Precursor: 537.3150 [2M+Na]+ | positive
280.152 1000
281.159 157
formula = C13H23NO4
fragments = 280.152 C13H23NNaO4+
instrument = Bruker timsTOF Pro 2
collision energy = 20/40/60 eV combined
ccs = 221.6
